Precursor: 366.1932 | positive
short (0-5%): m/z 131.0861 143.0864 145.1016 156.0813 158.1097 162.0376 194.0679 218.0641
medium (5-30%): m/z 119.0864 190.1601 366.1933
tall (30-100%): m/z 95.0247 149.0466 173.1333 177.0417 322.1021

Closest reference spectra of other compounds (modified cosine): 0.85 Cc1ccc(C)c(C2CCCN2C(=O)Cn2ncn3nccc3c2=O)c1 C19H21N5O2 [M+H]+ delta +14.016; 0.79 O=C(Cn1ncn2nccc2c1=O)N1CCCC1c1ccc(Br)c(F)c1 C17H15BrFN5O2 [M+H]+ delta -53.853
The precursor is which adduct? [M+H]+
Proposed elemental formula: C20H23N5O2
Elemental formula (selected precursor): C20H24N5O2+
Fragment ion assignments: 190.1601 C13H20N+, 177.0417 C7H5N4O2+, 173.1333 C13H17+, 149.0466 C6H5N4O+, 119.0864 C9H11+
What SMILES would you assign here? Cc1cccc(C2CCCCN2C(=O)Cn2ncn3nccc3c2=O)c1C
Substance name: 5-{2-[2-(2,3-dimethylphenyl)piperidin-1-yl]-2-oxoethyl}-4H,5H-pyrazolo[1,5-d][1,2,4]triazin-4-one
Which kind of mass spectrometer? Bruker timsTOF Pro 2
CE: 20/40/60 eV combined
CCS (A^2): 183.8
